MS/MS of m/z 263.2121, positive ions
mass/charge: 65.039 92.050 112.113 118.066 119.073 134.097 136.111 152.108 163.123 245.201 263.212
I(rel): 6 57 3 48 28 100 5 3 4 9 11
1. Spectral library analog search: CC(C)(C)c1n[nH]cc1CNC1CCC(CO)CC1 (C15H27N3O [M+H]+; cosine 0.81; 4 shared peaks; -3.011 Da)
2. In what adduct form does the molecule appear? [M+H]+
3. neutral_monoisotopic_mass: 262.2045
4. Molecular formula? C16H26N2O
5. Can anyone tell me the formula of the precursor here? C16H27N2O+
6. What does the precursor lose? H2O (water) to 245.201
7. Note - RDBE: 5
8. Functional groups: alcohol, secondary amine, pyridine
9. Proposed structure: c1(C(CCC)NCC2(O)CCCC2C)cccnc1
10. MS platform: Bruker timsTOF Pro 2
11. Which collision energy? 20/40/60 eV combined
12. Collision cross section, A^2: 168.0
